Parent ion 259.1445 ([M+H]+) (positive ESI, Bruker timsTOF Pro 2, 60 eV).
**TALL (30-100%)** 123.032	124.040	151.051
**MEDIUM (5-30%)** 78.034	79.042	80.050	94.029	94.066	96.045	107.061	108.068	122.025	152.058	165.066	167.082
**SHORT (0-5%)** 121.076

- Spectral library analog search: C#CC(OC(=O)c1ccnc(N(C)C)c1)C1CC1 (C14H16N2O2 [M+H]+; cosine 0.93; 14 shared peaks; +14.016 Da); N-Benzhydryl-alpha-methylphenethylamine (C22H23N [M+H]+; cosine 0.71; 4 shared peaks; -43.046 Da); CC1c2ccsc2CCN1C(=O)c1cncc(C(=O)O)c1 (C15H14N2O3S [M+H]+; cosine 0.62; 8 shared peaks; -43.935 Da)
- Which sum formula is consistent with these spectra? C15H18N2O2
- Functional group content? ester; pyridine; alkyne
- Tentative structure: C#CCC(OC(=O)c1ccnc(N(C)C)c1)C1CC1
